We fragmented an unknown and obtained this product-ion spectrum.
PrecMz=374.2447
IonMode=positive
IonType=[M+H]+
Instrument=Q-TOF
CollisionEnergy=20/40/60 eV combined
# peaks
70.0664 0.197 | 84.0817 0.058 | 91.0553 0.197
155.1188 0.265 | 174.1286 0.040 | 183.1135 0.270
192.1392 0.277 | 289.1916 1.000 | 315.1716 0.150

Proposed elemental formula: C21H31N3O3
Structure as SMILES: CC(C)NC(=O)N1CCCC1C(=O)N1CCC(OCc2ccccc2)CC1
Name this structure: (2S)-2-[4-(benzyloxy)piperidine-1-carbonyl]-N-(propan-2-yl)pyrrolidine-1-carboxamide
